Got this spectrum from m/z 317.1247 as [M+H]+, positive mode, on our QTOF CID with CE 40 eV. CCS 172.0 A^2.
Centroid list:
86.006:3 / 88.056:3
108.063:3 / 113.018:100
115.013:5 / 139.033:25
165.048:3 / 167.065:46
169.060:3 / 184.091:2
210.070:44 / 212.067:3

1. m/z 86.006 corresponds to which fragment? C3H4NS+
2. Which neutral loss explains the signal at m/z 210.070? C4H7F2N
3. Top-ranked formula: C13H18F2N4OS
4. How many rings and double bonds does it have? 6
5. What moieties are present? aniline nitrogen, urea, piperidine, thiazole
6. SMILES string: O=C(NC1CCN(c2nccs2)CC1)NC1CC(F)(F)C1
